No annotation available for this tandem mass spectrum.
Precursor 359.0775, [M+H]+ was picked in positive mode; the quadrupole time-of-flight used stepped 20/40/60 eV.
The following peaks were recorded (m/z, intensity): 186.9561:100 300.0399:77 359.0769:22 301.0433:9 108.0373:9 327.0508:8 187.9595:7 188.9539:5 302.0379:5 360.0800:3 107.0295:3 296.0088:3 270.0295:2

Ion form [M+H]+; neutral M computed as 359.0775 - 1.0073 = 358.0702.
Allowing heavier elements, C15H20BrFN2O2 fits at +2.8 ppm (RDBE 6).
The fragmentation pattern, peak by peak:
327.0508 C14H17BrFN2O+, loss of methanol (CH4O)
300.0399 C13H16BrFNO+, loss of C2H5NO
186.9561 C7H5BrF+, loss of C8H16N2O2
108.0373 C7H5F+, loss of C8H16BrN2O2
107.0295 C7H4F+, loss of C8H17BrN2O2
Pretty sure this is CNC(=O)C1(COC)CCCN1Cc1c(F)cccc1Br - formula checks out as C15H20BrFN2O2.
A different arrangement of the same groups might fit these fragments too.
